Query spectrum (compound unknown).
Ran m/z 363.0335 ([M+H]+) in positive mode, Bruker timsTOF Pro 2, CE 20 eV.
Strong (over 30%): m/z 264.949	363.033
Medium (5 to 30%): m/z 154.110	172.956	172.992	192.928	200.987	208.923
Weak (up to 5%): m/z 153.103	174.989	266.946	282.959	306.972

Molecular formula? C14H16Cl2N2O3S. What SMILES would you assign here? CC(c1nc(C(C)(C)C)no1)S(=O)(=O)c1ccc(Cl)c(Cl)c1. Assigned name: 3-tert-butyl-5-[1-(3,4-dichlorobenzenesulfonyl)ethyl]-1,2,4-oxadiazole.
